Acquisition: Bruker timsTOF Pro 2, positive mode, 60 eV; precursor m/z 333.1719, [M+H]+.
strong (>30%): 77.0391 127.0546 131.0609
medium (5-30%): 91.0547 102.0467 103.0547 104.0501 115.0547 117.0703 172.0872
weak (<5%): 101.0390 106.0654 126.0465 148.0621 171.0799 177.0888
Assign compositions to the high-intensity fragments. 172.0872 C10H10N3+; 127.0546 C10H7+; 77.0391 C6H5+
m/z 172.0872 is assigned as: C10H10N3+
Marker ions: 91.0547 = benzyl/tropylium, 77.0391 = phenyl
Formula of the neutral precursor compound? C20H20N4O
Give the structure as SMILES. Cc1nc(C(NC(=O)C2CC2c2ccccc2)c2ccccc2)n[nH]1
